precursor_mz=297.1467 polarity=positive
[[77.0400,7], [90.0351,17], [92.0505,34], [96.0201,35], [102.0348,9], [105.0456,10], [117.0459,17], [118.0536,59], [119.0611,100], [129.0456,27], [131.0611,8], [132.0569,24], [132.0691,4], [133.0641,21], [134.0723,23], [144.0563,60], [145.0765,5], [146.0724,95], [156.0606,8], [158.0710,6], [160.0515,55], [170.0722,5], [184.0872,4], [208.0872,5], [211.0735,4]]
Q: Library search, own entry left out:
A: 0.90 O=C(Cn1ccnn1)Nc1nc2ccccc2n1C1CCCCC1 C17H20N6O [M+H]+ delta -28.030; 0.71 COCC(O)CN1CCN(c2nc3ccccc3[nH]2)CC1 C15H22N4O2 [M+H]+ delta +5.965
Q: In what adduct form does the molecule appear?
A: [M+H]+
Q: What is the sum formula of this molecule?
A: C15H16N6O
Q: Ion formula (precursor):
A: C15H17N6O+
Q: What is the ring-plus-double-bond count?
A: 11
Q: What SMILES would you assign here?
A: O=C(Nc1nc2ccccc2n1C1CCCC1)c1c[nH]nn1
Q: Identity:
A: N-(1-cyclopentyl-1H-1,3-benzodiazol-2-yl)-1H-1,2,3-triazole-4-carboxamide
Q: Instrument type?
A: Bruker timsTOF Pro 2
Q: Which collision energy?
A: 60 eV
Q: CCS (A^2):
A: 169.3
